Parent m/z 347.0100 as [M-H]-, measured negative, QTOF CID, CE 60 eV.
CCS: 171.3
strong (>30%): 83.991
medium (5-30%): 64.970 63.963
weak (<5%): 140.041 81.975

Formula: C13H14ClFN2O2S2
Smiles: CCC(NS(=O)(=O)Cc1ccc(F)c(Cl)c1)c1nccs1
Name: 1-(3-chloro-4-fluorophenyl)-N-[1-(1,3-thiazol-2-yl)propyl]methanesulfonamide
